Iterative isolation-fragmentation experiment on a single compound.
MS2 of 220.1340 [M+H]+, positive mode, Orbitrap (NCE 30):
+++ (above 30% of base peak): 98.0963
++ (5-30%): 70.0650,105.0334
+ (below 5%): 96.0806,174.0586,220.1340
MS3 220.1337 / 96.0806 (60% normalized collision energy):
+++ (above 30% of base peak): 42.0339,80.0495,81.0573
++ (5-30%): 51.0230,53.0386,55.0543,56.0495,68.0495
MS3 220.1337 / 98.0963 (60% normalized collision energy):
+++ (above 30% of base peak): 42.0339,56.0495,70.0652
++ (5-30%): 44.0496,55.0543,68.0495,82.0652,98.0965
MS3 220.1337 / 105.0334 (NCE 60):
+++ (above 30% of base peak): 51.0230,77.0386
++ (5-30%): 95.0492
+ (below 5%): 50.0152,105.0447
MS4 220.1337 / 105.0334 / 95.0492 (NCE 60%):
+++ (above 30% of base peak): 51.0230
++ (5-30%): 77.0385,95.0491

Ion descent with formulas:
C13H18NO2+, minus C7H8O2 gives C6H10N+
C13H18NO2+, minus C7H6O2 gives C6H12N+
C13H18NO2+, minus C6H13NO gives C7H5O+
formula: C13H17NO2
name: (S)-UFR2709
smiles: CN1CCCC1COC(=O)c1ccccc1
